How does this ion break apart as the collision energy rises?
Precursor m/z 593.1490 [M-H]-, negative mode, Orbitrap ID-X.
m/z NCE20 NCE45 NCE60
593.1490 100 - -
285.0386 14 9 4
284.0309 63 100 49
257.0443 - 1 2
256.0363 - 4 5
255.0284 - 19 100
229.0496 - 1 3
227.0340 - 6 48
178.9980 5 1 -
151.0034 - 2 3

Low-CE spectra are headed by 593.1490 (C27H29O15-); high-CE spectra are headed by 255.0284 (C14H7O5-).
Fragments	285.0386 C15H9O6-; 284.0309 C15H8O6-; 255.0284 C14H7O5-
Formula	C27H30O15
Class	Flavonoid glycosides
Np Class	Shikimates and Phenylpropanoids / Flavonoids / Flavonols
Smiles	CC1OC(OC2C(Oc3cc(O)c4c(=O)c(O)c(-c5ccc(O)cc5)oc4c3)OC(CO)C(O)C2O)C(O)C(O)C1O
Name	kaempferol-7-O-hexosyl(1-2)deoxyhexoside
Reported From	Camellia sinensis
